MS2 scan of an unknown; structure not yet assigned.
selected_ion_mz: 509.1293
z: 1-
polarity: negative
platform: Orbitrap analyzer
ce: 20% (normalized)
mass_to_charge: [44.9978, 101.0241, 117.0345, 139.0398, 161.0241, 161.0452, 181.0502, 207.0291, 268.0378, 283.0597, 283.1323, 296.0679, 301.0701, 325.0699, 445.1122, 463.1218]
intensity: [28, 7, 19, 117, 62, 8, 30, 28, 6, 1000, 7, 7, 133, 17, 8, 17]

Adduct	[M+HCOO]-
Formula	C22H24O11
Smiles	COc1cc(O)c2c(=O)cc(C3(O)C=CC(OC4OC(CO)C(O)C(O)C4O)C=C3)oc2c1
